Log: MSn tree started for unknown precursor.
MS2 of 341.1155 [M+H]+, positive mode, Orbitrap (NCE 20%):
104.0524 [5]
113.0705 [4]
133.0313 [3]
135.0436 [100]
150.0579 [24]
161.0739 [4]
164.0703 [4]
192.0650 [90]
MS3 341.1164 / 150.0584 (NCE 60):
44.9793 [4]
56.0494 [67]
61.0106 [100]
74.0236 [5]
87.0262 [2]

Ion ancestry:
C15H21N2O5S+, minus C10H9NO3 gives C5H12NO2S+
FORMULA	C15H20N2O5S
SMILES	COc1ccc(C(=O)NCC(=O)NC(CCSC)C(=O)O)cc1
